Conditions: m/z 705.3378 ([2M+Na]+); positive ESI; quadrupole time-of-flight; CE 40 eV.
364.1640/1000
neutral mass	341.1739
formula	C19H23N3O3
precursor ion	C38H46N6NaO6+
fragments	364.1640 C19H23N3NaO3+
